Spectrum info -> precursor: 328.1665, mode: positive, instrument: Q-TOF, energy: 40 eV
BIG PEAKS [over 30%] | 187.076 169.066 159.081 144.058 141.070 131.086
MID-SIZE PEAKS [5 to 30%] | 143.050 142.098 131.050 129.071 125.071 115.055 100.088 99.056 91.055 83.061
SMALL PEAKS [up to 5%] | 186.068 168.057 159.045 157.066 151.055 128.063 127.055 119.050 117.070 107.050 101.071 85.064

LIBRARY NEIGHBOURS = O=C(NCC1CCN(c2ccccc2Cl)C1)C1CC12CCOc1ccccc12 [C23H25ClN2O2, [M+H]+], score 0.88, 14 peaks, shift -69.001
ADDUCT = [M+H]+
FORMULA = C18H21N3O3
GROUPS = amide, benzene ring
SMILES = Cc1nc(CCN(C)C(=O)C2CC23CCOc2ccccc23)no1
